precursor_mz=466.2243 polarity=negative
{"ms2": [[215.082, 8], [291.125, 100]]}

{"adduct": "[M-H]-", "neutral_mass": "467.2321", "formula": "C28H29N5O2", "fragments": "291.125 C17H15N4O-; 215.082 C12H11N2O2-", "groups": "amide; methoxy; benzene ring; pyridine; indole; pyrazole", "name": "N-[2-(1H-INDOL-3-YL)ETHYL]-3-{6-METHOXY-3,4-DIMETHYL-1-PHENYL-1H-PYRAZOLO[3,4-B]PYRIDIN-5-YL}PROPANAMIDE", "smiles": "COc1nc2c(c(C)nn2-c2ccccc2)c(C)c1CCC(=O)NCCc1c[nH]c2ccccc12", "instrument": "Orbitrap ID-X", "collision_energy": "30% (normalized)"}
